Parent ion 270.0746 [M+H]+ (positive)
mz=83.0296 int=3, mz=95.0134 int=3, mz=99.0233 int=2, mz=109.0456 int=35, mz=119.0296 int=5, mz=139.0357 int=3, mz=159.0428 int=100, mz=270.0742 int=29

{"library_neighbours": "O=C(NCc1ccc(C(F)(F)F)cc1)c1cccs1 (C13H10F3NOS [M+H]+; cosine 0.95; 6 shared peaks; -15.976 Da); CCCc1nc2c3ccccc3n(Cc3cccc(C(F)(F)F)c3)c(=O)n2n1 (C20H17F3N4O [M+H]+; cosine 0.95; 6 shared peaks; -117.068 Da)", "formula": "C13H10F3NO2", "fragments": "159.0428 C8H6F3+, 139.0357 C8H5F2+, 119.0296 C8H4F+", "groups": "amide, benzene ring, furan, trifluoromethyl", "name": "N-{[4-(trifluoromethyl)phenyl]methyl}furan-2-carboxamide", "smiles": "O=C(NCc1ccc(C(F)(F)F)cc1)c1ccco1", "instrument": "Bruker timsTOF Pro 2", "collision_energy": "20/40/60 eV combined", "ccs": "158.7"}
